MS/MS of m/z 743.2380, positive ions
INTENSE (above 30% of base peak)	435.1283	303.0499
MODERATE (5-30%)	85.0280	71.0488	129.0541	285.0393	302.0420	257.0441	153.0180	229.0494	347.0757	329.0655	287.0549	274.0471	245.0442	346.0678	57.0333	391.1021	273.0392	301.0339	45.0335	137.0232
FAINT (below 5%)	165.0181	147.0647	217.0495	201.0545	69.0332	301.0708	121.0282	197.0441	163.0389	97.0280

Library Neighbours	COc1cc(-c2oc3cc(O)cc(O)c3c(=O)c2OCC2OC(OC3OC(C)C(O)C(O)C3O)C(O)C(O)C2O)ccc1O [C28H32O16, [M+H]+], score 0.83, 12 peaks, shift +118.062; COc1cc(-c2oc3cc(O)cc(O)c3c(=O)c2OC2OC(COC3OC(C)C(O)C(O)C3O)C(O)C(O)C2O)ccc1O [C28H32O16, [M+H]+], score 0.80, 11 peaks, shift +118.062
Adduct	[M+H]+
Formula	C33H42O19
Precursor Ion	C33H43O19+
Fragments	435.1283 C21H23O10+; 303.0499 C15H11O7+; 129.0541 C6H9O3+; 85.0280 C4H5O2+; 71.0488 C4H7O+
Diagnostic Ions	153.0180 = flavonoid A-ring RDA ion (1,3A+)
Class	Flavonoids / Flavonoid glycosides
Groups	phenol; alcohol; glycoside; benzene ring
Smiles	CC1OC(OCC2OC(Oc3c(-c4ccc(OCCO)c(OCCO)c4)oc4cc(OCCO)cc(O)c4c3=O)C(O)C(O)C2O)C(O)C(O)C1O
Name	Troxerutin
Instrument	Orbitrap ID-X, MSn scans merged into one pseudo-MS2
Collision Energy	NCE 15/20/40/60 merged
